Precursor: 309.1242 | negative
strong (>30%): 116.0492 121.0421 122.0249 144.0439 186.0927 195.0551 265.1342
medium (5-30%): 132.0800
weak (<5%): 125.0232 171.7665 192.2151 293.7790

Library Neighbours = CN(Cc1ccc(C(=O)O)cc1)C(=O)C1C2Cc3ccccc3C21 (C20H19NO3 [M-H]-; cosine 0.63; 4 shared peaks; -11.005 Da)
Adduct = [M-H]-
Formula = C18H18N2O3
Rdbe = 11
Smiles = O=C(O)c1cncc(C(=O)N2CCCCCc3ccccc32)c1
Instrument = Bruker timsTOF Pro 2
Collision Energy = 40 eV
Ccs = 197.1
